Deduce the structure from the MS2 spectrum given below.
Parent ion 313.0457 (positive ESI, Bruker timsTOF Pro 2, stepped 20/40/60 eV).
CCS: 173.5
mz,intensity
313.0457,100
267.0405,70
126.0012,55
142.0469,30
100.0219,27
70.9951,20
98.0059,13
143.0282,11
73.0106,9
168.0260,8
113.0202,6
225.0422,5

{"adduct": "[M+H]+", "formula": "C13H10F2N2O3S", "smiles": "Cc1ncsc1C(=O)NC(C(=O)O)c1ccc(F)c(F)c1"}
